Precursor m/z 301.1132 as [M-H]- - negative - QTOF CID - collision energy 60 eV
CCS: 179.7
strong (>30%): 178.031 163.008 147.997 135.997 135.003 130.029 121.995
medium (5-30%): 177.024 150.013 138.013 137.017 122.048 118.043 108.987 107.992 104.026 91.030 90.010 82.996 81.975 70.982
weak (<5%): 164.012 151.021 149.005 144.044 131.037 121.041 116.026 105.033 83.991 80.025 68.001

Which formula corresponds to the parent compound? C15H18N4OS. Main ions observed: 177.024 C7H5N4S-, 163.008 C6H3N4S-, 150.013 C6H4N3S-, 147.997 C6H2N3S-, 135.003 C6H3N2S-, 108.987 C4HN2S-, 83.991 C3H2NS-, 81.975 C3NS-. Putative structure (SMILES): C=CCC(CC=C)C(=O)Nc1nc(-c2cnn(C)c2)cs1.
